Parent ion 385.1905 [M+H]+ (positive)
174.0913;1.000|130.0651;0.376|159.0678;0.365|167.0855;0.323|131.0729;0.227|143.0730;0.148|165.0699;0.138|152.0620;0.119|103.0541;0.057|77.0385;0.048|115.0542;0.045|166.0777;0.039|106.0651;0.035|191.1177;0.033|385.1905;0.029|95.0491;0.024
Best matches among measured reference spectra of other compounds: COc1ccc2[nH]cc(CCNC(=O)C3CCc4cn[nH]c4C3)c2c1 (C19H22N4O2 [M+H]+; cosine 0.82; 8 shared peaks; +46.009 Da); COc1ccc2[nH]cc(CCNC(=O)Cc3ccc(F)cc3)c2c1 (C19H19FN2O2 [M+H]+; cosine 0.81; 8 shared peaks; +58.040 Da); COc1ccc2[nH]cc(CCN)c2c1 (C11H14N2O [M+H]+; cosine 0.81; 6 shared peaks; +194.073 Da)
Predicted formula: C25H24N2O2
Major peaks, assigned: 174.0913 C11H12NO+, 159.0678 C10H9NO+, 130.0651 C9H8N+
Class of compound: Diphenylmethanes
Which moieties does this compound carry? amide, methoxy, benzene ring, indole
Assigned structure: N(CCc1c[nH]c2ccc(OC)cc12)C(=O)C(c1ccccc1)c1ccccc1
Which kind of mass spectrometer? Orbitrap ID-X, MSn scans merged into one pseudo-MS2
Which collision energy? NCE 20/30/40/60 merged
